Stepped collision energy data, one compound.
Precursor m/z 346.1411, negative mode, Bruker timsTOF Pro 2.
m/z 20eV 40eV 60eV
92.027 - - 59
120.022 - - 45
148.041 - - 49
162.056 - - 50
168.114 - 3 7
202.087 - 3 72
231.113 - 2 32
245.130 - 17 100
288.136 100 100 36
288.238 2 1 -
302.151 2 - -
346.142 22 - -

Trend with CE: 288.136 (C15H18N3O3-) dominant early, 245.130 (C14H17N2O2-) dominant late.
Precursor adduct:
[M-H]-
Annotated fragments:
288.136 C15H18N3O3-; 245.130 C14H17N2O2-; 231.113 C13H15N2O2-; 202.087 C12H12NO2-; 162.056 C9H8NO2-; 148.041 C8H6NO2-
Which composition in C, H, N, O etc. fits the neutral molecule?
C17H21N3O5
In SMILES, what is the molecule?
O=C(O)COc1ccc(C(=O)N2CCCC(N3CCNC3=O)C2)cc1
